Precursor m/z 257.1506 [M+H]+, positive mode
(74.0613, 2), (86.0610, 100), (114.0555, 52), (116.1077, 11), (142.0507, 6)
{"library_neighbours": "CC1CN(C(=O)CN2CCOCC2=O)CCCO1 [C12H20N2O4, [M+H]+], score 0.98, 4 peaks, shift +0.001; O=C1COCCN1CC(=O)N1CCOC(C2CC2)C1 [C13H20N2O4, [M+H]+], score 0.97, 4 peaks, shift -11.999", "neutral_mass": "256.1423", "formula": "C12H20N2O4", "rdbe": "4", "groups": "amide, lactam, morpholine", "smiles": "CC1COCCN(C(=O)CN2CCOCC2=O)C1", "instrument": "Bruker timsTOF Pro 2", "collision_energy": "40 eV"}
